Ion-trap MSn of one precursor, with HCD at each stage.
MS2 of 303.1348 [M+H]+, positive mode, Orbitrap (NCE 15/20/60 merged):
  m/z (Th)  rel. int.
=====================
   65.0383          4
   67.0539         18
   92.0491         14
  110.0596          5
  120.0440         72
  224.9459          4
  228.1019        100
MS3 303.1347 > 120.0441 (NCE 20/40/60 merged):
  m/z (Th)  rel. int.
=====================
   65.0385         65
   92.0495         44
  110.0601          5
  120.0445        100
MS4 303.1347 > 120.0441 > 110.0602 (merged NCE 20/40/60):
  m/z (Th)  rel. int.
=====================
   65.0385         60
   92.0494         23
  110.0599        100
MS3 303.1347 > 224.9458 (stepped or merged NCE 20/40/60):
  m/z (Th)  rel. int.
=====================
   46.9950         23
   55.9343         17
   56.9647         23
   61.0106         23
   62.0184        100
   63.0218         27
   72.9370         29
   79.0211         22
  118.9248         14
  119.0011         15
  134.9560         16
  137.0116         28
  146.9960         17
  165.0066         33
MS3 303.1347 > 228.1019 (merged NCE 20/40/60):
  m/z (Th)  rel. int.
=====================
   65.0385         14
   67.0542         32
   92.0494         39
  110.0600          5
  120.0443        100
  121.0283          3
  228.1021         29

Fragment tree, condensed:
C16H19N2O4+ -(C9H13NO3)-> C7H6NO+
C16H19N2O4+ -(C2H5NO2)-> C14H14NO2+
1. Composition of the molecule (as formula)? C16H18N2O4
2. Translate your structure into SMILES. O=C(O)CNC(=O)c1ccc(NC(=O)CC2C=CCC2)cc1
